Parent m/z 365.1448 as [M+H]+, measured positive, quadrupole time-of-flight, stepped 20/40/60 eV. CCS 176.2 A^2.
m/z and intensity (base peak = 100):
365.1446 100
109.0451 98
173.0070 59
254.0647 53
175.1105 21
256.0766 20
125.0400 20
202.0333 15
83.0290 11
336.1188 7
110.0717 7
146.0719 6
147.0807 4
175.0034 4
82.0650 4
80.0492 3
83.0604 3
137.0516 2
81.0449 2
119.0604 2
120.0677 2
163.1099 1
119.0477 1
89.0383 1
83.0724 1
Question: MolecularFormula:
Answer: C17H21FN4O2S
Question: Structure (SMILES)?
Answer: Cc1cccc(S(=O)(=O)N2CCC(n3ncc4c3CNC4)CC2)c1F
